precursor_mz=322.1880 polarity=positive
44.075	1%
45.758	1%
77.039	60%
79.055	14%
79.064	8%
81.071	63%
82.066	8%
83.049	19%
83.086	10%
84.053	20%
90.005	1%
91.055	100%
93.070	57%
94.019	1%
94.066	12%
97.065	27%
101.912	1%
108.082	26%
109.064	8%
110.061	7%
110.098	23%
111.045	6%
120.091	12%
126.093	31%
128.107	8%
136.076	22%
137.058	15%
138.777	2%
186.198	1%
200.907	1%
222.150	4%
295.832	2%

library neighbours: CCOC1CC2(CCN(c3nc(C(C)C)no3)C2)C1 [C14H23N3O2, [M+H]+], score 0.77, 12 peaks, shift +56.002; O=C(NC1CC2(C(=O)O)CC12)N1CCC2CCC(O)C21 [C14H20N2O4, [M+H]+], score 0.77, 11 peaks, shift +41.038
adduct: [M+H]+
neutral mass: 321.1801
formula: C15H23N5O3
smiles: C(C(=O)N1CCC2CCC(O)C21)C1(n2cnnn2)CCOCC1
instrument: Bruker timsTOF Pro 2
collision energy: 60 eV
ccs: 169.2
